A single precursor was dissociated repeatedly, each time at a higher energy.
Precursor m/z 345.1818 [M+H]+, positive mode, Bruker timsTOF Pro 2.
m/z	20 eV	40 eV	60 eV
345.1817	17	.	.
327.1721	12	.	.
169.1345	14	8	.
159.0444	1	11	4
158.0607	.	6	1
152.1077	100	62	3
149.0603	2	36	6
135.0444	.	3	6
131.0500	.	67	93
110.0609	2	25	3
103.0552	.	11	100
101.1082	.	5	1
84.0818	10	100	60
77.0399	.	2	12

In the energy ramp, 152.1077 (C9H14NO+) starts as the base peak and 103.0552 (C8H7+) ends as it.
{"fragments": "327.1721 C19H23N2O3+, 169.1345 C9H17N2O+, 159.0444 C10H7O2+, 152.1077 C9H14NO+, 149.0603 C9H9O2+, 131.0500 C9H7O+, 110.0609 C6H8NO+, 103.0552 C8H7+", "formula": "C19H24N2O4", "smiles": "O=C(CCc1ccccc1C(=O)O)NC1CCN(C(=O)C2CC2)CC1"}
